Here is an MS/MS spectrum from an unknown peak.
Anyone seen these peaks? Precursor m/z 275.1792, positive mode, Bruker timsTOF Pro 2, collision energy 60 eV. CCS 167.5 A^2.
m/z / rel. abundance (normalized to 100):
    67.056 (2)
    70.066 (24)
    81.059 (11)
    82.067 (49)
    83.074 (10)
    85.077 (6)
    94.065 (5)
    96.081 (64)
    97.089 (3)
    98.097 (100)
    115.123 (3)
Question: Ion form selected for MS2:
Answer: [M+H]+
Question: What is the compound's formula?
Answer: C13H26N2O2S
Question: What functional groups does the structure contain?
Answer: tertiary amine; sulfonamide; piperidine
Question: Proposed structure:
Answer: CN1CCC(NS(=O)(=O)CC2CCCCC2)CC1
